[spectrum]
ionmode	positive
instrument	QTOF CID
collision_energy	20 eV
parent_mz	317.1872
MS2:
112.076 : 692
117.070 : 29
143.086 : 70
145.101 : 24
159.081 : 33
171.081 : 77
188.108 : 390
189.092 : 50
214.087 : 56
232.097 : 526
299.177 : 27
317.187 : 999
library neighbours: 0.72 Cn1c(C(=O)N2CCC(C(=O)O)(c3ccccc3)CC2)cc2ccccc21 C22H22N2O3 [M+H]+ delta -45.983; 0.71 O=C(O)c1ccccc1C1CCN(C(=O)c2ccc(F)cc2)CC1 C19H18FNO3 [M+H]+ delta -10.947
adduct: [M+H]+
neutral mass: 316.1787
candidate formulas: C15H25FN2O4 (+0.3 ppm), C18H24N2O3 (+3.9 ppm), C12H25N6O2P (+7.2 ppm), C11H21FN8O2 (+8.8 ppm); 26 CHNOPSFCl formulas within 10 ppm
formula: C18H24N2O3
fragments: 232.097 C13H14NO3+; 188.108 C12H14NO+; 171.081 C12H11O+; 143.086 C11H11+; 112.076 C6H10NO+
smiles: CC1CCN(C(=O)N2CCC(c3ccccc3C(=O)O)CC2)C1
